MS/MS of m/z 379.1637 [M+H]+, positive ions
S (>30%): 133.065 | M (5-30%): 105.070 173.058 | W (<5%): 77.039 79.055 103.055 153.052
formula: C20H21F3N2O2
precursor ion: C20H22F3N2O2+
fragments: 173.058 C9H8F3+, 105.070 C8H9+
smiles: N(C(=O)CNC(=O)c1cc(C)cc(C)c1)C(C)c1cccc(C(F)(F)F)c1
instrument: Bruker timsTOF Pro 2
collision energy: 40 eV
ccs: 198.2
